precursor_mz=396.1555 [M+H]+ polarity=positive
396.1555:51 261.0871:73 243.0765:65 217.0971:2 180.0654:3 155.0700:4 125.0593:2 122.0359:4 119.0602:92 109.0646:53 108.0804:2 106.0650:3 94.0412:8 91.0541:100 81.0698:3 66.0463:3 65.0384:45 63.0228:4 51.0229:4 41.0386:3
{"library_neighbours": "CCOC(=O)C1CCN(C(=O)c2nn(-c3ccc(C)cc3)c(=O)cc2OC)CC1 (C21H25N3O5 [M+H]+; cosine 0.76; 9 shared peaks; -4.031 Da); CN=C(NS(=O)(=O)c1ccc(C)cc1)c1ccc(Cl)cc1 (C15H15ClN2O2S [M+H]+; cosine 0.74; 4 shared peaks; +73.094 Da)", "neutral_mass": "395.1481", "candidate_formulas": "C21H21N3O5 (+0.3 ppm), C13H22F5N3O5 (+0.7 ppm), C17H25F3NO4P (+2.3 ppm), C10H24ClF2N7O5 (-3.4 ppm), C19H26NO6P (-3.9 ppm); 62 CHNOPSFCl formulas within 5 ppm", "formula": "C21H21N3O5", "precursor_ion": "C21H22N3O5+", "fragments": "243.0765 C13H11N2O3+, 109.0646 C7H9O+, 91.0541 C7H7+", "smiles": "COc1cc(NC(=O)c2nn(-c3ccc(C)cc3)c(=O)cc2OC)cc(OC)c1", "instrument": "Orbitrap ID-X, MSn scans merged into one pseudo-MS2", "collision_energy": "merged NCE 20/30/40/60"}
